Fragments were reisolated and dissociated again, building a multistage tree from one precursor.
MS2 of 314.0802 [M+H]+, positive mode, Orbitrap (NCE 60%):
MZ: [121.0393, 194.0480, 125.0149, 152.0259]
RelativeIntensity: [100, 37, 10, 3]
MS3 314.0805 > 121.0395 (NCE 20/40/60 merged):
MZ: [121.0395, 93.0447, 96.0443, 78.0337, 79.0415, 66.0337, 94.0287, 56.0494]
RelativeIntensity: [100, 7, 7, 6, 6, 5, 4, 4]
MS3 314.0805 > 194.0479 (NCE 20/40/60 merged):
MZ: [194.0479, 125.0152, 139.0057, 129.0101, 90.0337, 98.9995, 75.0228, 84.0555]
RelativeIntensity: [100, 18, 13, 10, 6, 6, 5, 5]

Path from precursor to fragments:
C15H13ClN5O+ -(C9H8ClN3)-> C6H5N2O+
C15H13ClN5O+ -(C6H4N2O)-> C9H9ClN3+
Formula	C15H12ClN5O
Smiles	Cc1nc(C(=O)Nc2cccnc2)nn1-c1cccc(Cl)c1
